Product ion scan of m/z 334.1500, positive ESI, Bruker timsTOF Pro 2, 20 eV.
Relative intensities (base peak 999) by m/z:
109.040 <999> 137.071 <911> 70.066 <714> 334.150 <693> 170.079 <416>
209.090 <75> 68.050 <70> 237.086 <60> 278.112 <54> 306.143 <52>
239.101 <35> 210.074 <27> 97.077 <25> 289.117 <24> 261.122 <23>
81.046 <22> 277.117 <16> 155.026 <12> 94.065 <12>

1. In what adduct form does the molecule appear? [M+H]+
2. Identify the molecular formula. C13H18F3N5O2
3. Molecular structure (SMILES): CC1C(C(F)(F)F)OCCN1C(=O)c1cn(C2CCNC2)nn1
